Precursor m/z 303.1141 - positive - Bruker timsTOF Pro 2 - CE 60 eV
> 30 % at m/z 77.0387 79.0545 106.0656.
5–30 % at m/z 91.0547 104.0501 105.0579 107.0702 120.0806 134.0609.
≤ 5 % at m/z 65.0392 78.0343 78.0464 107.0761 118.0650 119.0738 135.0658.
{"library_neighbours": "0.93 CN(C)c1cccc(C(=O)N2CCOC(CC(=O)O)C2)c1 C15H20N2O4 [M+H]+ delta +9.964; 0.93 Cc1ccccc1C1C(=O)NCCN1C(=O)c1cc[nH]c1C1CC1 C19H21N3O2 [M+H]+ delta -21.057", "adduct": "[M+H]+", "candidate_formulas": "C16H15FN2O3 (+0.5 ppm), C19H14N2O2 (+4.3 ppm), C9H18N8S2 (-9.1 ppm); 51 CHNOPSFCl formulas within 10 ppm", "formula": "C16H15FN2O3", "groups": "carboxylic acid, amide, aniline nitrogen, benzene ring, aryl fluoride", "smiles": "CN(C)c1cccc(C(=O)Nc2ccc(F)c(C(=O)O)c2)c1"}
